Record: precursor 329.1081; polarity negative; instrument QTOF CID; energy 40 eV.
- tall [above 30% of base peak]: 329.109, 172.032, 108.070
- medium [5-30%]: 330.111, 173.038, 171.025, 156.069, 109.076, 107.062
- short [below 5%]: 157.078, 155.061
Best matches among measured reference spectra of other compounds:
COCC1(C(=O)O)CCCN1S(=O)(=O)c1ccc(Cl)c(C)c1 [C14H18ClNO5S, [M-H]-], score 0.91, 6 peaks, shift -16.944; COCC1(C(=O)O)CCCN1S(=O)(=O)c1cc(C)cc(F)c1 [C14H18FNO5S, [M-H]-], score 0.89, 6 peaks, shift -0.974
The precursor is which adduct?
[M-H]-
Monoisotopic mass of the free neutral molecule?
330.1150
Which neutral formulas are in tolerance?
C11H21F2N2O5P (-0.7 ppm), C16H18N4O2S (+1.0 ppm), C10H21Cl2FN6O (+4.8 ppm), C14H17F3N4S (+8.4 ppm), C11H16F2N8S (-10.0 ppm); 65 CHNOPSFCl formulas within 10 ppm
Q: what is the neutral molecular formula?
C16H18N4O2S
What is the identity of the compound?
1,3,5-trimethyl-N-(8-methylquinolin-5-yl)-1H-pyrazole-4-sulfonamide
Resolved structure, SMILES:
Cc1nn(C)c(C)c1S(=O)(=O)Nc1ccc(C)c2ncccc12
